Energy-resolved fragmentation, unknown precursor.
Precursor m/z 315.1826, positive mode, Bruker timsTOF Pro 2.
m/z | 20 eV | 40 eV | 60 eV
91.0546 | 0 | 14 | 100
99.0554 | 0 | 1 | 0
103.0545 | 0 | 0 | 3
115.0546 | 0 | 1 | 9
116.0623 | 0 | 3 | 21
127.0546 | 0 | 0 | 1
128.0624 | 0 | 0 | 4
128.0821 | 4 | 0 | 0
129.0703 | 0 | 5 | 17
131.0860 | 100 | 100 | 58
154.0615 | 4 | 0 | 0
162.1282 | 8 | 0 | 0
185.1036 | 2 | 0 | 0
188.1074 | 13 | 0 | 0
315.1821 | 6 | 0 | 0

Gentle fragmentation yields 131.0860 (C10H11+) as the main ion, while stronger fragmentation makes 91.0546 (C7H7+) the main ion.
1. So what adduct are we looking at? [M+H]+
2. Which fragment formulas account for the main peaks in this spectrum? 188.1074 C12H14NO+, 131.0860 C10H11+, 129.0703 C10H9+, 116.0623 C9H8+, 91.0546 C7H7+
3. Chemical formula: C17H22N4O2
4. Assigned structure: Cc1noc(CCNC(=O)N(C)C2CCc3ccccc3C2)n1
5. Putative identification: 1-methyl-3-[2-(3-methyl-1,2,4-oxadiazol-5-yl)ethyl]-1-(1,2,3,4-tetrahydronaphthalen-2-yl)urea
